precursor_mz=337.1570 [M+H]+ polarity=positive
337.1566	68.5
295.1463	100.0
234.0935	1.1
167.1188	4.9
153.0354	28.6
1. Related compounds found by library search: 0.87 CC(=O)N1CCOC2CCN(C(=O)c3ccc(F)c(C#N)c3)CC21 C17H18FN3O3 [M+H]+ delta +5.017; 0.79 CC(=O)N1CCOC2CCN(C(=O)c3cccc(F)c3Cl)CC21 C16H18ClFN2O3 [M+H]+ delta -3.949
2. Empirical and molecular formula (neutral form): C17H21FN2O4
3. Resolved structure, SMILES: C12CCN(C(=O)c3cccc(OC)c3F)CC1N(C(C)=O)CCO2
4. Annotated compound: 1-[6-(2-fluoro-3-methoxybenzoyl)-octahydro-2H-pyrido[4,3-b][1,4]oxazin-4-yl]ethan-1-one
5. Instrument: Bruker timsTOF Pro 2
6. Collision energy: 20 eV
7. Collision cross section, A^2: 173.5
